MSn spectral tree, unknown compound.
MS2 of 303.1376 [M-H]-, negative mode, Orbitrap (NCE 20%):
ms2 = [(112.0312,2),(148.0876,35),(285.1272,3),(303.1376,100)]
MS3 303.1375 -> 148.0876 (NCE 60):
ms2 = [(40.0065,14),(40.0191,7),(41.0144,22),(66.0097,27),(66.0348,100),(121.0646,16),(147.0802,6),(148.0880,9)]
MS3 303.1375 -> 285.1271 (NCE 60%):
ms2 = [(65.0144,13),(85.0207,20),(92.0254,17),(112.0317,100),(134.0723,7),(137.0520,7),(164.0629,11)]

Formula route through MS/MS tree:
C14H16FN6O- -(C6H6FN3O)-> C8H10N3-
C14H16FN6O- -(H2O)-> C14H14FN6-
Chemical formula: C14H17FN6O
Can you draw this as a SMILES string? C1(c2n[nH]c(C3CCC(CNc4ncc(F)cn4)O3)n2)CC1
